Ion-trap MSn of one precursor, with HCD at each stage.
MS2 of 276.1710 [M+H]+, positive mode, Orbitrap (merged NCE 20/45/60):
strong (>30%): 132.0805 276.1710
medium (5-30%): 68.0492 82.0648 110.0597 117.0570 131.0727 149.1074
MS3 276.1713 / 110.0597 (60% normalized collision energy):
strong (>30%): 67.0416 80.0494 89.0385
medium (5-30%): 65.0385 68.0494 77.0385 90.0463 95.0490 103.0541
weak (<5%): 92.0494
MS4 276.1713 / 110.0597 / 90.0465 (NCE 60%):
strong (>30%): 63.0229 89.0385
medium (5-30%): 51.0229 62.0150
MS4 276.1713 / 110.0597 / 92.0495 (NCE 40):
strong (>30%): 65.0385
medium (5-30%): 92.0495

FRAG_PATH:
C15H22N3O2+, minus C9H14N2O gives C6H8NO+, minus H2O gives C6H6N+
formula: C15H21N3O2
smiles: O=C(CC1CNCC1O)NCc1cncc2c1CCC2
